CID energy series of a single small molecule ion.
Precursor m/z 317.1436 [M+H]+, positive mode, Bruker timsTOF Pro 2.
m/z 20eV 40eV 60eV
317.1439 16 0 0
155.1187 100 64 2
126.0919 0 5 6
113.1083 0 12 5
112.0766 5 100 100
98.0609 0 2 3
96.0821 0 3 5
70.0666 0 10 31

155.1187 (C8H15N2O+) dominates at low energy and 112.0766 (C6H10NO+) at high energy.
Base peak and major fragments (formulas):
155.1187 C8H15N2O+, 113.1083 C6H13N2+, 112.0766 C6H10NO+, 70.0666 C4H8N+
Predicted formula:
C16H20N4OS
Molecular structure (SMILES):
CC(=O)NC1CCN(Cc2nnc(-c3ccccc3)s2)CC1
Title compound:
N-{1-[(5-phenyl-1,3,4-thiadiazol-2-yl)methyl]piperidin-4-yl}acetamide
